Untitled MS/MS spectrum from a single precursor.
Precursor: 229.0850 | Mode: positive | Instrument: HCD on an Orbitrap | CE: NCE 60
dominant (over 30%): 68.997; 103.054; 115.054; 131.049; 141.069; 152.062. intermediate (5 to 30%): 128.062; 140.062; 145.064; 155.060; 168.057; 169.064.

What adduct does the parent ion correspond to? [M+H]+
What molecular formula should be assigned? C14H12O3
What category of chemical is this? Phenylpropanoids and polyketides / Kavalactones
Give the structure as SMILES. COc1cc(C=Cc2ccccc2)oc(=O)c1
Compound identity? Desmethoxyyangonin
